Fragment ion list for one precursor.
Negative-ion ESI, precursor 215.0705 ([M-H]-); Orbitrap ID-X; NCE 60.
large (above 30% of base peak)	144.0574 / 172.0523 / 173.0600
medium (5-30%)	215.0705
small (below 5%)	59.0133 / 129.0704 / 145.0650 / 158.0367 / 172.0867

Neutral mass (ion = [M-H]-): 215.0705 + 1.0073 = 216.0778 Da.
Tolerance 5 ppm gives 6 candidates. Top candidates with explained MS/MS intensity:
C7H13N4O2P +0.8 ppm, 99%
C8H12F4O2 +2.0 ppm, 1%
C6H9FN6O2 +3.1 ppm, 100%
C13H12O3 -4.0 ppm, 100%
Tied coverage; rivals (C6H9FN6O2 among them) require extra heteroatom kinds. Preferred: C13H12O3, -4.0 ppm, RDBE 8.
How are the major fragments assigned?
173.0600 C11H9O2-, loss of C2H2O
172.0523 C11H8O2-, loss of C2H3O
158.0367 C10H6O2-, loss of C3H5O
144.0574 C10H8O-, loss of C3H3O2
Identified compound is Nepodin; C13H12O3; C(C)(=O)c1c(C)cc2cccc(O)c2c1O
